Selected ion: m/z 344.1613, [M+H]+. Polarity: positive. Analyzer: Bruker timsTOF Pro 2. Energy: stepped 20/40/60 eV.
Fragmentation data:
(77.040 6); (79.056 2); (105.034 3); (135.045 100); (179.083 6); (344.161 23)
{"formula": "C18H21N3O4", "smiles": "CN(Cc1ccc2c(c1)OCO2)C(=O)C1CCOC1c1nccn1C"}
